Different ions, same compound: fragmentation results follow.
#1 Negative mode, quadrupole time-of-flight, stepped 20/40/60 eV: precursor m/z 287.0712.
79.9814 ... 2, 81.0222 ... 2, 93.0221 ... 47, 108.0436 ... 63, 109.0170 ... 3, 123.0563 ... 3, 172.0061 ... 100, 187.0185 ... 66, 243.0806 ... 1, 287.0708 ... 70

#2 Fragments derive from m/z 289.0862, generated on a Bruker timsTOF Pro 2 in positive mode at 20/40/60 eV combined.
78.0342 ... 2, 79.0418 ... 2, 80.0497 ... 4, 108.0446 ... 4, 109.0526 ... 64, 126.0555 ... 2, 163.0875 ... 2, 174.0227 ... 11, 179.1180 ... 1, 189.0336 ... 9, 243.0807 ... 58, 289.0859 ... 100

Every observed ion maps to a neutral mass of 288.0785 from 287.0712 as [M-H]-, 288.0789 from 289.0862 as [M+H]+.
- What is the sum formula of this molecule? C11H16N2O5S
- Which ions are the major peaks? from the [M-H]- precursor, 187.0185 C6H7N2O3S-; 172.0061 C6H6NO3S-; 108.0436 C6H6NO-; 93.0221 C5H3NO-
- Canonical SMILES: COc1cncc(S(=O)(=O)NC(C(=O)O)C(C)C)c1
- What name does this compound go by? (2S)-2-(5-methoxypyridine-3-sulfonamido)-3-methylbutanoic acid
